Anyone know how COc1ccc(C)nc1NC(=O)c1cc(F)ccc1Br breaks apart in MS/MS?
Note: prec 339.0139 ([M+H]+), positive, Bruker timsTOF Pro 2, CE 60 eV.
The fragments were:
Large, above 30% of base peak: 172.940, 200.940
Medium, 5-30%: 92.050, 94.022, 112.032, 152.934
Small, below 5%: 65.039
